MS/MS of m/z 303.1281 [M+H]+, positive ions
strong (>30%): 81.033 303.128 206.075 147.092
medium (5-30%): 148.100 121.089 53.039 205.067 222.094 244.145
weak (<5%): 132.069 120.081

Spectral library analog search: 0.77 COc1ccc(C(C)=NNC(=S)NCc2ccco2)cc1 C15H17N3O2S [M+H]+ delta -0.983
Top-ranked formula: C15H18N4OS
Interpreted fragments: 206.075 C10H12N3S+; 148.100 C9H12N2+; 147.092 C9H11N2+; 121.089 C8H11N+; 81.033 C5H5O+
What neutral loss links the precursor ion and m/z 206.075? C5H7NO
Putative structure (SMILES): CN(C)c1ccc(C=NNC(=S)NCc2ccco2)cc1
Instrument: Orbitrap ID-X
CE: merged NCE 15/20/30/60
